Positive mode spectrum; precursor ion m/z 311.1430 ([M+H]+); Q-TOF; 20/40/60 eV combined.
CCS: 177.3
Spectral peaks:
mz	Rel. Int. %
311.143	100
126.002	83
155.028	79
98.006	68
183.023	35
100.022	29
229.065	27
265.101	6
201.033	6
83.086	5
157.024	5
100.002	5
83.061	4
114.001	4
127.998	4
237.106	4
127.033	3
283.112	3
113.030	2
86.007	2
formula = C15H22N2O3S
smiles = CCOC(=O)CN(C(=O)c1cnc(C)s1)C1CCCCC1
